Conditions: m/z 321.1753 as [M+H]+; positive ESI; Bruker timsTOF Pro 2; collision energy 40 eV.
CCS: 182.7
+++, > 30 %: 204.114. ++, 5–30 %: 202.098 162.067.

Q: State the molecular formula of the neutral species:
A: C16H24N4OS
Q: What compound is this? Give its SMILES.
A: Cc1nc(N2CCCC2)ccc1NC(=O)N(C)C1CCSC1
